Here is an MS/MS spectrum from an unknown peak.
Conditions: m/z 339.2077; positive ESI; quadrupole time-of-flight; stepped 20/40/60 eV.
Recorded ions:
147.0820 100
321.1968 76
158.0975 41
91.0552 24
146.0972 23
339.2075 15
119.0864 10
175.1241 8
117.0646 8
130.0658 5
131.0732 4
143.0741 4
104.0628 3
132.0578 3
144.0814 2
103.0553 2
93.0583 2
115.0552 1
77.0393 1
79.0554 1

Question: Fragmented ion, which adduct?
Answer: [M+H]+
Question: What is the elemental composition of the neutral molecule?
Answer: C21H26N2O2
Question: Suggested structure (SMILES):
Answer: CC(C)c1ccc(C(=O)N2CCC(O)(Cc3ccccn3)CC2)cc1
